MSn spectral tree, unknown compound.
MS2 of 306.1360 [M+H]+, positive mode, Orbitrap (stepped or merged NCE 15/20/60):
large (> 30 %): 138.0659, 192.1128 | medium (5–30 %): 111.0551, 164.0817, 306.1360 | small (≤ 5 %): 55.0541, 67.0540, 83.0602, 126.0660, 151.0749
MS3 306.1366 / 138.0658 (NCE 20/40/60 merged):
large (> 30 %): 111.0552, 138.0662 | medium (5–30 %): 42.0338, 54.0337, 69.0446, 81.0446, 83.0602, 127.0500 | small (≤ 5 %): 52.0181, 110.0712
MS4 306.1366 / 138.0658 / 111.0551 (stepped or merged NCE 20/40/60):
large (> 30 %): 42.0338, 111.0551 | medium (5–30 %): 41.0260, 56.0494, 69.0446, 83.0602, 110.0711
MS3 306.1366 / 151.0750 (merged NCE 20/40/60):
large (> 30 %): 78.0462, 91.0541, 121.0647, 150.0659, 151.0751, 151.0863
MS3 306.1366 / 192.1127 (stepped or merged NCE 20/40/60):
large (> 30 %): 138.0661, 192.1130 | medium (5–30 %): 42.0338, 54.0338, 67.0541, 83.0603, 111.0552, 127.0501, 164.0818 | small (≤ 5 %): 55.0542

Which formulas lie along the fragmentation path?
C14H17FN5O2+, minus C8H9FN2O gives C6H8N3O+, minus CHN gives C5H7N2O+
C14H17FN5O2+, minus C4H3FN2O gives C10H14N3O+
MolecularFormula: C14H16FN5O2. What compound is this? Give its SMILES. Cn1ccnc(N2CCC(Oc3ncc(F)cn3)CC2)c1=O.
